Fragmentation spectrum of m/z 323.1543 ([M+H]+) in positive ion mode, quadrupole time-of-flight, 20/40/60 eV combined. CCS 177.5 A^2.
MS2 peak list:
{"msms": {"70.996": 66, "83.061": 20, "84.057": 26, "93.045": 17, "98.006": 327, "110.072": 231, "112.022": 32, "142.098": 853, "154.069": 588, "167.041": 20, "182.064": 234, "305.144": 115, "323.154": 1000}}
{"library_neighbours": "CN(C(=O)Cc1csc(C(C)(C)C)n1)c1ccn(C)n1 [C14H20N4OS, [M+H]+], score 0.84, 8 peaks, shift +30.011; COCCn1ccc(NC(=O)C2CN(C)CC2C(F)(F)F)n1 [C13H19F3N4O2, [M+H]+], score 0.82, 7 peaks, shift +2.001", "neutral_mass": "322.1463", "candidate_formulas": "C16H28Cl2O2 (+1.2 ppm), C12H23FN4O3S (-1.4 ppm), C15H22N4O2S (+2.1 ppm); 39 CHNOPSFCl formulas within 10 ppm", "formula": "C15H22N4O2S", "fragments": "154.069 C8H12NS+; 142.098 C6H12N3O+; 98.006 C4H4NS+", "rdbe": "7", "smiles": "COCCn1ccc(NC(=O)Cc2csc(C(C)(C)C)n2)n1", "name": "2-(2-tert-butyl-1,3-thiazol-4-yl)-N-[1-(2-methoxyethyl)-1H-pyrazol-3-yl]acetamide"}
